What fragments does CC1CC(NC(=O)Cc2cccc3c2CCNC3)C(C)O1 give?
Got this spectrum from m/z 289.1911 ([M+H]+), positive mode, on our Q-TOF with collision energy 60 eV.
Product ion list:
strong [above 30% of base peak] at m/z 117.071 [C9H9+],115.055 [C9H7+],128.063 [C10H8+],129.071 [C10H9+],91.055 [C7H7+],131.073 [C9H9N+].
medium [5-30%] at m/z 130.067 [C9H8N+],127.055 [C10H7+],146.097 [C10H12N+].
weak [below 5%] at m/z 144.081 [C10H10N+],103.055 [C8H7+],77.040 [C6H5+],119.086 [C9H11+],105.071 [C8H9+].
Ion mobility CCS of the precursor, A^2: 163.4
